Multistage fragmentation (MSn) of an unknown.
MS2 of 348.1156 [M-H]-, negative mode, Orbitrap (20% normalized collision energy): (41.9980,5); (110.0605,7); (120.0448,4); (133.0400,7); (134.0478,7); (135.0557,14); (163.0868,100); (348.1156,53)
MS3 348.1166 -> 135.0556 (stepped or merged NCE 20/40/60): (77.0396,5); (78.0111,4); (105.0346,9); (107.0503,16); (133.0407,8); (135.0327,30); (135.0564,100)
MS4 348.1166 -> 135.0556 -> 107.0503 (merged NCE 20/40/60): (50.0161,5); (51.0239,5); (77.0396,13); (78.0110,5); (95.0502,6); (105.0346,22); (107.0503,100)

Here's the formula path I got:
C17H16F2N3O3- -(C10H9F2NO2)-> C7H7N2O- -(N2)-> C7H7O-
Formula	C17H17F2N3O3
Smiles	CC(C(=O)Nc1cccc(OC(F)F)c1)n1nc2c(cc1=O)CCC2
